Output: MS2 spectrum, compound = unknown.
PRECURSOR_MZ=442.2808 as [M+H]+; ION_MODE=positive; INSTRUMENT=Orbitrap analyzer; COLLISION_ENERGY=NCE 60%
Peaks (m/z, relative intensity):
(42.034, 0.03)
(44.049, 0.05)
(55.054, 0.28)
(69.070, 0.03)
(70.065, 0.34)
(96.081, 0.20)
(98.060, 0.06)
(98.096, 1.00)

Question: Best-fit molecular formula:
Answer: C24H35N5O3
Question: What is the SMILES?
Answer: CC(C)CN(C(=O)C1CN(Cc2nc3ccccc3c(=O)[nH]2)CCO1)C1CCN(C)CC1
